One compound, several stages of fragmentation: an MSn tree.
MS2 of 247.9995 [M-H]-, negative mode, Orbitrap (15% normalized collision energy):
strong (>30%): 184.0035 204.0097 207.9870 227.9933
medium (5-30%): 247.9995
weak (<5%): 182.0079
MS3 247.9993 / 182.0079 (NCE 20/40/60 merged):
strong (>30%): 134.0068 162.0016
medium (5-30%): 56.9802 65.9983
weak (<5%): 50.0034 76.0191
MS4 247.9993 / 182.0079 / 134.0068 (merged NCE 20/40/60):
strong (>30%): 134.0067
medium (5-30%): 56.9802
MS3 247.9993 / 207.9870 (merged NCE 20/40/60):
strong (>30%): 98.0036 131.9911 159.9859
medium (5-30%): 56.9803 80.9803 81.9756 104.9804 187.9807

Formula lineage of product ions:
C9H5F3NO2S-, minus CF2O gives C8H5FNOS-, minus CHFO gives C7H4NS-
C9H5F3NO2S-, minus F2H2 gives C9H3FNO2S-
FORMULA: C9H6F3NO2S
SMILES: FC(F)(F)Cn1c(C(=O)O)cc2sccc21
NAME: 4-(2,2,2-trifluoroethyl)-4H-thieno[3,2-b]pyrrole-5-carboxylic acid
